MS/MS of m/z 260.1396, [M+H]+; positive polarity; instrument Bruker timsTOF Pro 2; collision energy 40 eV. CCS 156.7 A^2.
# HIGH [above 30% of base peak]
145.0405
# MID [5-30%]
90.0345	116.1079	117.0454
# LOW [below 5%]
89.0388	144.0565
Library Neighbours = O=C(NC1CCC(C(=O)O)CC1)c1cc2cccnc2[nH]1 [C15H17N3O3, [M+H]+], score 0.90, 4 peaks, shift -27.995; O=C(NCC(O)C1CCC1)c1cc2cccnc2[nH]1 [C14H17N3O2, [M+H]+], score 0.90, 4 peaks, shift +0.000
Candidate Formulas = C14H17N3O2 (+1.0 ppm), C9H18ClN7 (+4.3 ppm), C12H22NO3P (-5.4 ppm); 12 CHNOPSFCl formulas within 10 ppm
Formula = C14H17N3O2
Rdbe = 8
Smiles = c1cccc2c(C(=O)N3CCCOCC3C)n[nH]c12
